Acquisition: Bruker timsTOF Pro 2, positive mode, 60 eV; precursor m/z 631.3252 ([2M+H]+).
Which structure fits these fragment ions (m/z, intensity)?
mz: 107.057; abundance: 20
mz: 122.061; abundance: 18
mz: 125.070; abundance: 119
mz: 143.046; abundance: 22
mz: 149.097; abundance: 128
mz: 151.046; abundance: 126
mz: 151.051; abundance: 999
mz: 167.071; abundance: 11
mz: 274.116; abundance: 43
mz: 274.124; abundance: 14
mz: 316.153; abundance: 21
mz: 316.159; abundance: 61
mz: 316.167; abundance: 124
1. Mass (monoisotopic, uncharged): 315.1583
2. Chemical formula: C17H21N3O3
3. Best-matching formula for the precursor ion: C34H43N6O6+
4. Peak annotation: 316.167 C17H22N3O3+; 151.051 C7H7N2O2+; 149.097 C10H13O+; 125.070 C6H9N2O+
5. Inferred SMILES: CC(C)Oc1cccc(CNC(=O)Nc2ccc(=O)n(C)c2)c1
